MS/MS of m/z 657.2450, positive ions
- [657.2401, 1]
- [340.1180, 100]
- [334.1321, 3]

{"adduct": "[2M+Na]+", "neutral_mass": "317.1277", "formula": "C18H15N5O", "fragments": "340.1180 C18H15N5NaO+", "instrument": "Bruker timsTOF Pro 2", "collision_energy": "20 eV", "ccs": "256.1"}
